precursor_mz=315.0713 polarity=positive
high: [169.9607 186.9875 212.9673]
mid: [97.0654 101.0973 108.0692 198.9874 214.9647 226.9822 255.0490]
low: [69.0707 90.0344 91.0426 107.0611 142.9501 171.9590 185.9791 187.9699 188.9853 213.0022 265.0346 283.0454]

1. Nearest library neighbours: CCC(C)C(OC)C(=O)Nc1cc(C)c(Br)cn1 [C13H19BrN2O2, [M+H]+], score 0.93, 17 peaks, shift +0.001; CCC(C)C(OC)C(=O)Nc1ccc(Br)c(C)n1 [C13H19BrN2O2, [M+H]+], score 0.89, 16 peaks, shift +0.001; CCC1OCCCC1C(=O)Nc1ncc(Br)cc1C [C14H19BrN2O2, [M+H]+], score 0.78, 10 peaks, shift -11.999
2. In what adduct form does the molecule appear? [M+H]+
3. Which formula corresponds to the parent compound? C13H19BrN2O2
4. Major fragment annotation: 226.9822 C8H8BrN2O+, 212.9673 C7H6BrN2O+, 198.9874 C7H8BrN2+, 186.9875 C6H8BrN2+, 169.9607 C6H5BrN+
5. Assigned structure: CCC(C)C(OC)C(=O)Nc1ncc(C)cc1Br
6. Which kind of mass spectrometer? Bruker timsTOF Pro 2
7. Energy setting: 40 eV
8. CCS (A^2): 162.6
